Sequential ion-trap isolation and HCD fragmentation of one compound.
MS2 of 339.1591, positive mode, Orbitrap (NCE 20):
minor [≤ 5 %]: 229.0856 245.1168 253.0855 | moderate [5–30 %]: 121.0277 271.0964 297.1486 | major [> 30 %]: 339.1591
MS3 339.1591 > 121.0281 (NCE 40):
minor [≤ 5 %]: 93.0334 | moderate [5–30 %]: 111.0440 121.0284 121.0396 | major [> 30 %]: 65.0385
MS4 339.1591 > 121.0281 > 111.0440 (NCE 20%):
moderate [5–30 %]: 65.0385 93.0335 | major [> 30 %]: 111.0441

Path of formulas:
C21H23O4+ -(C14H18O2)-> C7H5O2+
{"adduct": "[M+H]+", "formula": "C21H22O4", "class": "Chalcones and dihydrochalcones", "smiles": "C=CC(C)(C)c1cc(C=CC(=O)c2ccc(OC)cc2)c(O)cc1O"}
